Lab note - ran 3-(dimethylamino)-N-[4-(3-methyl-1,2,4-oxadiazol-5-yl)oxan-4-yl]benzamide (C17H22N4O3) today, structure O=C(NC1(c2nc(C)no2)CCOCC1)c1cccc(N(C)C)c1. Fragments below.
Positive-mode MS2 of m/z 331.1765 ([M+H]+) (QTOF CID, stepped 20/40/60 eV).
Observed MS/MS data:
148.0765 (100%) [C9H10NO+]  120.0813 (50%) [C8H10N+]  118.0658 (2%) [C8H8N+]  105.0574 (9%) [C7H7N+]  104.0501 (3%) [C7H6N+]
103.0548 (2%) [C8H7+]  93.0698 (2%)  91.0545 (5%) [C7H7+]  79.0543 (6%) [C6H7+]  77.0387 (8%) [C6H5+]
CCS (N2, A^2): 180.1
